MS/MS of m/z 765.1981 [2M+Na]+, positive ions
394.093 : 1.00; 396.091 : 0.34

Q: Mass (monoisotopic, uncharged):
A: 371.1037
Q: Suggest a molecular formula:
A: C19H18ClN3O3
Q: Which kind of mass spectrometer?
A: Bruker timsTOF Pro 2
Q: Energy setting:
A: stepped 20/40/60 eV
Q: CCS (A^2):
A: 267.4
